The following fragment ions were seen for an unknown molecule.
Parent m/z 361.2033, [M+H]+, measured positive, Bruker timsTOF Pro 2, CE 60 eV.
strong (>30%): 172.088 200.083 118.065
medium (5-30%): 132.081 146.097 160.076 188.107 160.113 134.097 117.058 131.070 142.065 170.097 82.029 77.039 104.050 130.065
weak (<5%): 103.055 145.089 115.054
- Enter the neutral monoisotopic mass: 360.1950
- Precursor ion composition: C22H25N4O+
- Key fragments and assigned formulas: 200.083 C11H10N3O+, 188.107 C12H14NO+, 172.088 C10H10N3+, 160.113 C11H14N+, 160.076 C10H10NO+, 146.097 C10H12N+, 132.081 C9H10N+, 118.065 C8H8N+
- Suggest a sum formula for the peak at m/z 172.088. C10H10N3+
- The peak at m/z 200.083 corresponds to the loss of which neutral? C11H15N
- Which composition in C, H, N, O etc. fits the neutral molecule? C22H24N4O
- Calculate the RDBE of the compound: 13
- Identify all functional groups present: amide; benzene ring
- In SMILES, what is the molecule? CCc1cccc2c1N(C(=O)Cc1nnc(-c3ccccc3)n1C)CCC2
- Common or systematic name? 1-(8-ethyl-1,2,3,4-tetrahydroquinolin-1-yl)-2-(4-methyl-5-phenyl-4H-1,2,4-triazol-3-yl)ethan-1-one
